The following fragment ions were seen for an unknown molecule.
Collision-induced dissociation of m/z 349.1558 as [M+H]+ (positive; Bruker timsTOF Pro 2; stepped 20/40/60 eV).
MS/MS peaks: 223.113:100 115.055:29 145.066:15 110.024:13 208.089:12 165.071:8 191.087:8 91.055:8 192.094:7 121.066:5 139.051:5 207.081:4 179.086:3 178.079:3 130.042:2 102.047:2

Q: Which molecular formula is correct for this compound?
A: C21H20N2O3
Q: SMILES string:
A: o1cnc(C(=O)N2Cc3cc(OC)ccc3CC2c2ccccc2)c1C
